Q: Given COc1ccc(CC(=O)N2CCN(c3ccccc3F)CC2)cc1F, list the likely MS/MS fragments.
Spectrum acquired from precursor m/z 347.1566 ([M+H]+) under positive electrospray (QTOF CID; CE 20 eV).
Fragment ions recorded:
minor:
179.0983 [C10H12FN2+], 236.1085 [C13H15FNO2+]
moderate:
139.0557 [C8H8FO+], 304.1142 [C17H16F2NO2+]
major:
181.1142, 347.1572 [C19H21F2N2O2+]
